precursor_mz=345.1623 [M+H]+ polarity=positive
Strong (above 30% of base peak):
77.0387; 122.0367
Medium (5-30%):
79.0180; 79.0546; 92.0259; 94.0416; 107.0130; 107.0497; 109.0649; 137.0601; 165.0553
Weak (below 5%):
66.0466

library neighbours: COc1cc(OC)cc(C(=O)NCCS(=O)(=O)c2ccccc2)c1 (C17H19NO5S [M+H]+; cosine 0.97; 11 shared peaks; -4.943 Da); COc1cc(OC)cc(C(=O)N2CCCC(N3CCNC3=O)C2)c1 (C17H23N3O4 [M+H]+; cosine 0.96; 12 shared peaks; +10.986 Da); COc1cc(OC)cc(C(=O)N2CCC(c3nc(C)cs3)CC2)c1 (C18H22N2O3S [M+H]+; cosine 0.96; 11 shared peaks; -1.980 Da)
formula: C19H21FN2O3
fragments: 137.0601 C8H9O2+, 122.0367 C7H6O2+, 77.0387 C6H5+
smiles: COc1cc(OC)cc(C(=O)Nc2c(F)cccc2N2CCCC2)c1
name: N-[2-fluoro-6-(pyrrolidin-1-yl)phenyl]-3,5-dimethoxybenzamide
instrument: Bruker timsTOF Pro 2
collision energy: 60 eV
ccs: 182.6
